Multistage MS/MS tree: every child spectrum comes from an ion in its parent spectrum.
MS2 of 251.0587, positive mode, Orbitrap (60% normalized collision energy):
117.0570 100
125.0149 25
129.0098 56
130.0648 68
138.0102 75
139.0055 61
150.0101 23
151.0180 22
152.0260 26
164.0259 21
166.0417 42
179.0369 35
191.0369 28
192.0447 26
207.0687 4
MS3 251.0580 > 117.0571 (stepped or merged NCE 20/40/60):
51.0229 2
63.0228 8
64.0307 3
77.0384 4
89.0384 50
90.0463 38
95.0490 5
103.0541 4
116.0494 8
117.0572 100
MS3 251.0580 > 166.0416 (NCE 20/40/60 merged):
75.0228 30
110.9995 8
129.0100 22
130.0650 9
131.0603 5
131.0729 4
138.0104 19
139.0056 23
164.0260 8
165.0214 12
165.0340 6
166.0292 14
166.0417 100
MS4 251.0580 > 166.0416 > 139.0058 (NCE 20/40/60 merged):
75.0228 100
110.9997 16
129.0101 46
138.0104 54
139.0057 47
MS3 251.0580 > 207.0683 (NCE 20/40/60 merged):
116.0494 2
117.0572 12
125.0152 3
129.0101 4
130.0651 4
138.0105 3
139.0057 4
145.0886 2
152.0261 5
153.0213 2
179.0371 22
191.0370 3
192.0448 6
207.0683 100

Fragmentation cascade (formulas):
C12H12ClN2O2+ -(CO2)-> C11H12ClN2+
1. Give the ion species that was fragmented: [M+H]+
2. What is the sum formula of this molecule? C12H11ClN2O2
3. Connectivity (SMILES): CCc1c(C(=O)O)cnn1-c1ccc(Cl)cc1
